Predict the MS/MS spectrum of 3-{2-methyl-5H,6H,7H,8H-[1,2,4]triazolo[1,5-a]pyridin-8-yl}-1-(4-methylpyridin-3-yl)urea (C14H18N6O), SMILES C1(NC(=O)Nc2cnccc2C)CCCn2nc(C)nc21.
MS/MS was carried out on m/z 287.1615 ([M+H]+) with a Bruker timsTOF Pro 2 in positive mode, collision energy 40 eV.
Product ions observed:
MAJOR (30-100%): [135.056, 136.088]
MODERATE (5-30%): [107.061, 109.077]
MINOR (0-5%): [179.094]
CCS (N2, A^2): 168.2
